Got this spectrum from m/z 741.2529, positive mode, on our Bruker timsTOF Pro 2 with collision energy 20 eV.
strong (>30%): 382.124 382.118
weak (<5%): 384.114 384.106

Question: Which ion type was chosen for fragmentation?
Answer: [2M+Na]+
Question: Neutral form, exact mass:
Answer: 359.1304
Question: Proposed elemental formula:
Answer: C18H21N3O3S
